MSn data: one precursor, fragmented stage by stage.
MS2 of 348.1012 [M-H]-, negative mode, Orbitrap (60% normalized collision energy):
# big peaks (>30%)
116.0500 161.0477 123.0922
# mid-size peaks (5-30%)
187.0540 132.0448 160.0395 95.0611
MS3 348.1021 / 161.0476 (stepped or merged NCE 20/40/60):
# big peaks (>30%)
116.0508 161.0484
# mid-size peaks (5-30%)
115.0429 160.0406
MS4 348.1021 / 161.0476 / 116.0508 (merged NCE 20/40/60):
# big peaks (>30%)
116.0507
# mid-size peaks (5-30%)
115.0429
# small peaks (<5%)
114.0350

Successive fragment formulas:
C16H18N3O4S-, minus C7H11N2O2S gives C9H7NO2-, minus CHO2 gives C8H6N-
- Best-fit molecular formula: C16H19N3O4S
- Resolved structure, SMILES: CCn1nc(C)c(S(=O)(=O)N2CCc3cc(C(=O)O)ccc32)c1C
- Identify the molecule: 1-[(1-ethyl-3,5-dimethyl-1H-pyrazol-4-yl)sulfonyl]-2,3-dihydro-1H-indole-5-carboxylic acid
